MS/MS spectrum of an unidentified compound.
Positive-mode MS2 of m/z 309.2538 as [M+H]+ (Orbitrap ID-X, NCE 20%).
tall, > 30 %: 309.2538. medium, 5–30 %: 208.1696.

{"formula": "C18H32N2O2", "smiles": "C1CCC2CCCCC2C1C(=O)NCCN1CCC(O)CC1"}
